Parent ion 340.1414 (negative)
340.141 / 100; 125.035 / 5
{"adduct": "[M-H]-", "candidate_formulas": "C17H19N5O3 (-0.3 ppm), C17H27NO2S2 (+1.0 ppm), C12H19F4N5O2 (+3.5 ppm); 21 CHNOPSFCl formulas within 5 ppm", "formula": "C17H19N5O3", "smiles": "Cc1cc(=O)nc(-n2nc(-c3ccco3)cc2NC(=O)C(C)(C)C)[nH]1", "instrument": "Orbitrap ID-X", "collision_energy": "NCE 20%"}
